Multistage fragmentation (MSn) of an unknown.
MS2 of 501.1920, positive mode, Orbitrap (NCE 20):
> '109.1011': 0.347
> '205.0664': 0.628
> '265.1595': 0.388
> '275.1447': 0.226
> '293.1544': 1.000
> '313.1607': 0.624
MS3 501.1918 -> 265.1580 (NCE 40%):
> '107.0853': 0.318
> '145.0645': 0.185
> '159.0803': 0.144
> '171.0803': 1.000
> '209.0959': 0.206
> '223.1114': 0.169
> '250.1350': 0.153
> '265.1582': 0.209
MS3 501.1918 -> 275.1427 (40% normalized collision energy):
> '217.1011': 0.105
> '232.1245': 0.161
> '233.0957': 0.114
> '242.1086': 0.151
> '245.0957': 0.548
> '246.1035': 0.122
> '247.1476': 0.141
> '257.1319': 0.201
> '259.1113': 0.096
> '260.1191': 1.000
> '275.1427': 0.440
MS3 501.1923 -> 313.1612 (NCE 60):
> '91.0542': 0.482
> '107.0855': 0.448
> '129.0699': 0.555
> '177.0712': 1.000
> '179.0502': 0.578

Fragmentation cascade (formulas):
C25H32F3O5S+ -(C8H9FO2S)-> C17H23F2O3+
adduct	[M+H]+
formula	C25H31F3O5S
class	Steroids and steroid derivatives / Steroid esters
smiles	CCC(=O)OC1(C(=O)SCF)C(C)CC2C3CC(F)C4=CC(=O)C=CC4(C)C3(F)C(O)CC21C
name	Fluticasone propionate
